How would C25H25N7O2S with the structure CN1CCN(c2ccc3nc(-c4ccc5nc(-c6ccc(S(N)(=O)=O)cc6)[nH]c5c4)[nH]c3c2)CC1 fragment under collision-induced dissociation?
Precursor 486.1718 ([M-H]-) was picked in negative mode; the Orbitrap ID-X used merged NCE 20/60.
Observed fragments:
INTENSE, above 30% of base peak:
486.170 [C25H24N7O2S-]
MODERATE, 5-30%:
402.089 [C20H14N6O2S-] 406.190 [C25H22N6-] 415.097 [C21H15N6O2S-] 427.097 [C22H15N6O2S-] 438.180
FAINT, below 5%:
387.078 [C20H13N5O2S-]
